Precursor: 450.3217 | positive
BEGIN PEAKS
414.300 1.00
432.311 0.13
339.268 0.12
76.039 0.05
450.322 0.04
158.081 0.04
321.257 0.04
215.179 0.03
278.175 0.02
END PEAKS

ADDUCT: [M+H]+
CANDIDATE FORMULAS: C26H43NO5 (+0.7 ppm), C19H43N7O3S (-0.9 ppm), C19H40F5N5O (-2.0 ppm), C19H41ClFN9 (-2.9 ppm), C27H44FNOS (+3.7 ppm); 15 CHNOPSFCl formulas within 5 ppm
FORMULA: C26H43NO5
FRAGMENTS: 432.311 C26H42NO4+, 414.300 C26H40NO3+, 339.268 C24H35O+, 158.081 C7H12NO3+, 76.039 C2H6NO2+
NEUTRAL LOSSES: H2O (water) to 432.311; H4O2 (two waters) to 414.300
CLASS: Steroids and steroid derivatives / Bile acids, alcohols and derivatives
SMILES: CC(CCC(=O)NCC(=O)O)C1CCC2C3CCC4CC(O)CCC4(C)C3CC(O)C12C
NAME: Glycodeoxycholic acid
REPORTED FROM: Streptomyces nigra, Caenorhabditis elegans
INSTRUMENT: Orbitrap ID-X
COLLISION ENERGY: NCE 15%
